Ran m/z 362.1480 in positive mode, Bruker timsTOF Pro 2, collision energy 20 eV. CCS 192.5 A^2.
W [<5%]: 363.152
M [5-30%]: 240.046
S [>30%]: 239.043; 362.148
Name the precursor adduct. [M+H-H2O]+. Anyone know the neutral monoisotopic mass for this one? 379.1508. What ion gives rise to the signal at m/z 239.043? C11H6F3N2O+. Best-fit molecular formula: C19H20F3N3O2. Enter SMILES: O=C(c1ccc(-n2ccc(C(F)(F)F)n2)cc1)N1CCCC(O)(C2CC2)C1.
